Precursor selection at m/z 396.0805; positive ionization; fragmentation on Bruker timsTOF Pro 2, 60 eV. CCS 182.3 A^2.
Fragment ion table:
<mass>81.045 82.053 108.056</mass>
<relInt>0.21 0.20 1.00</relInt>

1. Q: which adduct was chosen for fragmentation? [M+H]+
2. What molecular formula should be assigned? C15H17N5O4S2
3. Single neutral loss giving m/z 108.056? C10H12N2O4S2
4. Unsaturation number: 10
5. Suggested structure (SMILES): c1cnn2c1N(S(=O)(=O)c1ccc(S(=O)(=O)NCC(C)C#N)cc1)CC2
6. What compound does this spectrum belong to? N-(2-cyano-2-methylethyl)-4-{1H,2H,3H-pyrazolo[1,5-a]imidazole-1-sulfonyl}benzene-1-sulfonamide
